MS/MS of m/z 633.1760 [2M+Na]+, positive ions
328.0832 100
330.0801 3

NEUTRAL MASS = 305.0931
FORMULA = C15H16ClN3O2
INSTRUMENT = Bruker timsTOF Pro 2
COLLISION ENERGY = 20/40/60 eV combined
CCS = 261.2
